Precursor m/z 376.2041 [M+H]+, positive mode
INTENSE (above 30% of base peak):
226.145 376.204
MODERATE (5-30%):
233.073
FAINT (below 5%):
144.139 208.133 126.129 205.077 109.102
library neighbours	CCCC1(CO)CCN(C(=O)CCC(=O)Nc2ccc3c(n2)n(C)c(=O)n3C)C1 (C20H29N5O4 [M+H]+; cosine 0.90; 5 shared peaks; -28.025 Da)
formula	C20H26FN3O3
smiles	CCC1(CO)CCN(C(=O)CCc2nc(-c3ccc(F)c(C)c3)no2)CC1
instrument	Bruker timsTOF Pro 2
collision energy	20 eV
ccs	197.2
